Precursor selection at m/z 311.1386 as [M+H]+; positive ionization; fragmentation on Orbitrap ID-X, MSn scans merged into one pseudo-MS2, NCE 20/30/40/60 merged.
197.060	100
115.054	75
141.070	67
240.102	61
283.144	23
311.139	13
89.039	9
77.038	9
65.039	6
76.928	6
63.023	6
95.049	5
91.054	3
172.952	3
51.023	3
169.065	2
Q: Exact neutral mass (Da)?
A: 310.1317
Q: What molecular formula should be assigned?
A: C18H18N2O3
Q: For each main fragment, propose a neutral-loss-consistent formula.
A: 283.144 C17H19N2O2+, 240.102 C15H14NO2+, 197.060 C13H9O2+, 141.070 C11H9+, 89.039 C7H5+
Q: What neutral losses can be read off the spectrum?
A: CO (carbon monoxide) to 283.144
Q: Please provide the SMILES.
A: CC1C(=O)NCCN1C(=O)c1ccc(Oc2ccccc2)cc1
